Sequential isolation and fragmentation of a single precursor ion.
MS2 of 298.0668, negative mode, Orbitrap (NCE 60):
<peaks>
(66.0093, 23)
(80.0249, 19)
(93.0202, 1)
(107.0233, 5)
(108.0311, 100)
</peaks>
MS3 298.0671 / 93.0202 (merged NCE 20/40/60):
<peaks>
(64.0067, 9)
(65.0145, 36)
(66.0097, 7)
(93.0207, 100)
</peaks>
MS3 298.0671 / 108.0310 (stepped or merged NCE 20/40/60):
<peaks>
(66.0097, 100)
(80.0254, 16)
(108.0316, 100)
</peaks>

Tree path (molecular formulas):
C10H7F3N7O-, minus C7H5F3N2O gives C3H2N5-
Question: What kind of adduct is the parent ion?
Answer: [M-H]-
Question: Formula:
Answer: C10H8F3N7O
Question: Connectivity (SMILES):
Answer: FC(F)(F)Cn1ccc(Cc2nc(-c3ncn[nH]3)no2)n1
